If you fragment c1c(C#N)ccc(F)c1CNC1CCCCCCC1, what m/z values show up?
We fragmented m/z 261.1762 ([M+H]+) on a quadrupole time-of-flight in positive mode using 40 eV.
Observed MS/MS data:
+++ [> 30 %]: 134.040
++ [5–30 %]: 107.030, 122.040, 151.067
+ [≤ 5 %]: 69.070
CCS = 168.2
